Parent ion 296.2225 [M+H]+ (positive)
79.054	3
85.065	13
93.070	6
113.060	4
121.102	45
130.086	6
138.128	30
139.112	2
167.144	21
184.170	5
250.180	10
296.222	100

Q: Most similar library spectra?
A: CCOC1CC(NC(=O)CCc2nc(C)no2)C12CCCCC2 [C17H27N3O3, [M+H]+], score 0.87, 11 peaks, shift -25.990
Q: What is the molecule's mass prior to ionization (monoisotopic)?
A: 295.2147
Q: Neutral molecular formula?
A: C17H29NO3
Q: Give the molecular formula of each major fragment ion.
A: 250.180 C15H24NO2+, 184.170 C11H22NO+, 167.144 C11H19O+, 138.128 C9H16N+, 130.086 C6H12NO2+, 121.102 C9H13+, 93.070 C7H9+, 85.065 C5H9O+
Q: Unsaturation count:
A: 4
Q: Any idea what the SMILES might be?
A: CCOC1CC(NC(=O)C2CCOCC2)C12CCCCC2
Q: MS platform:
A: Bruker timsTOF Pro 2
Q: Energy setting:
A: 20 eV
Q: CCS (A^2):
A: 177.1
